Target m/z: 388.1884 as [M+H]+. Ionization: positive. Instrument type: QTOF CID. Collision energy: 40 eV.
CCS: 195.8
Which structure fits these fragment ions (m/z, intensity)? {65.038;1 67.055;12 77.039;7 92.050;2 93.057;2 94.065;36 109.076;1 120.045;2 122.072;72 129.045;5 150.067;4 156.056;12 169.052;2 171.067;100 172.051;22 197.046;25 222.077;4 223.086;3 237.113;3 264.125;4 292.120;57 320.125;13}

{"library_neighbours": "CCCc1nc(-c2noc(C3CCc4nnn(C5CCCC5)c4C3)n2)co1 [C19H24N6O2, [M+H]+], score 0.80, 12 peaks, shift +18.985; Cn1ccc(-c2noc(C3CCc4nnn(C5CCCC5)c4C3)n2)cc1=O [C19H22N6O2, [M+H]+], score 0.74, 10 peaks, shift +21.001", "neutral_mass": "387.1808", "formula": "C21H21N7O", "precursor_ion": "C21H22N7O+", "diagnostic_ions": "77.039 = phenyl", "groups": "benzene ring", "smiles": "c1cnc2cc(-c3noc(C4CCc5nnn(C6CCCC6)c5C4)n3)ccc2n1"}
